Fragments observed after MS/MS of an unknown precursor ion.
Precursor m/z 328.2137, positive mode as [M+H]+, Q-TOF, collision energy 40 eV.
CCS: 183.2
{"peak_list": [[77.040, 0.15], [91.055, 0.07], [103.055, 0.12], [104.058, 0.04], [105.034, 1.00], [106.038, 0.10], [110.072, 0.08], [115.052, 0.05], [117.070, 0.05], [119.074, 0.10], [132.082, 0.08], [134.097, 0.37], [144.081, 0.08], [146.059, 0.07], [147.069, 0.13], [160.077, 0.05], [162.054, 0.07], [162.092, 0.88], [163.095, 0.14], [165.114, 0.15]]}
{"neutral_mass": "327.2059", "precursor_ion": "C18H26N5O+", "fragments": "165.114 C8H13N4+, 162.092 C10H12NO+, 134.097 C9H12N+, 105.034 C7H5O+, 77.040 C6H5+", "diagnostic_ions": "105.034 = benzoyl, 91.055 = benzyl/tropylium, 77.040 = phenyl", "formula": "C18H25N5O", "rdbe": "9", "groups": "amide, tertiary amine, aniline nitrogen, benzene ring, piperazine, imidazole", "smiles": "CN(C)Cc1ccc(C(=O)N2CCN(c3nccn3C)CC2)cc1"}
